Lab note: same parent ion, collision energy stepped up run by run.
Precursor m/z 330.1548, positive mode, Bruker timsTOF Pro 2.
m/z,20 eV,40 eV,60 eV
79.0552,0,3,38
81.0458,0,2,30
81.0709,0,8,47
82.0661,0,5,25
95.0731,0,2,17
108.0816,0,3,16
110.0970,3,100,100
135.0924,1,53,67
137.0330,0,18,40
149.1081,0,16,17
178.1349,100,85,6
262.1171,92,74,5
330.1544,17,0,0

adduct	[M+H]+
formula	C14H18F3N5O
smiles	C1CN(Cc2nc(CC(F)(F)F)no2)CCC1Cn1cccn1
